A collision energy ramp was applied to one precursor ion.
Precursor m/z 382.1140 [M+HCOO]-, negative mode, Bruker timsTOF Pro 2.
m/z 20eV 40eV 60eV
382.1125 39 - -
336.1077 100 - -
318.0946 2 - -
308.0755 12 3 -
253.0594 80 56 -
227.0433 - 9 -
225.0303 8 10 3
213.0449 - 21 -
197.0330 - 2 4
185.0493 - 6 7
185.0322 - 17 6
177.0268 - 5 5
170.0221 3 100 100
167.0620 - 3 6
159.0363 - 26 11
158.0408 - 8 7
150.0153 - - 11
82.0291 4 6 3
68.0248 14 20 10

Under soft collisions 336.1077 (C15H13F3N5O-) leads; under hard collisions 170.0221 (C8H3F3N-) leads.
1. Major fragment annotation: 336.1077 C15H13F3N5O-; 253.0594 C12H8F3N2O-; 185.0322 C8H4F3N2-; 170.0221 C8H3F3N-; 159.0363 C9H4FN2-; 150.0153 C8H2F2N-; 68.0248 C2H2N3-
2. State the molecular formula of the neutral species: C15H14F3N5O
3. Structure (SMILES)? C(F)(F)(F)c1ccc(N2CCC(O)(Cn3ccnn3)C2)cc1C#N
